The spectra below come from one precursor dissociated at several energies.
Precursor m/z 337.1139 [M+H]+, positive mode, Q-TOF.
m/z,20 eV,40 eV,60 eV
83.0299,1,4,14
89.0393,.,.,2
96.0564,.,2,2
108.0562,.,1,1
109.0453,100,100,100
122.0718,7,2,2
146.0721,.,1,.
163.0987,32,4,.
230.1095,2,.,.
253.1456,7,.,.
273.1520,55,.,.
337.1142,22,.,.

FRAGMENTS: 109.0453 C7H6F+
FORMULA: C15H17FN4O2S
SMILES: O=S(=O)(Cc1ccc(F)cc1)N1CCN(c2ncccn2)CC1
NAME: 2-{4-[(4-fluorophenyl)methanesulfonyl]piperazin-1-yl}pyrimidine
